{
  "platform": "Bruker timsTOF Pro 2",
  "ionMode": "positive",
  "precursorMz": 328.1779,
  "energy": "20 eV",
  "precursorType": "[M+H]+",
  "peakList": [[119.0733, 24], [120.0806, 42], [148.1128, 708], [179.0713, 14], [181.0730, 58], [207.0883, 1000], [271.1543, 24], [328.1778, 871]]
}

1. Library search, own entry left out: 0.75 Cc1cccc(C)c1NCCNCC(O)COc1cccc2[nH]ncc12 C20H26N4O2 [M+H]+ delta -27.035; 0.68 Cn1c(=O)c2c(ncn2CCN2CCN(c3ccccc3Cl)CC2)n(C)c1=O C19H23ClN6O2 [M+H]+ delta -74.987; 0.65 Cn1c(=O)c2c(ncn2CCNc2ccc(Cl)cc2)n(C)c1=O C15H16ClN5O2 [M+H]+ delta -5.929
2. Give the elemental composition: C17H21N5O2
3. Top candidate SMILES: CCc1ccccc1NCCn1cnc2c1c(=O)n(C)c(=O)n2C
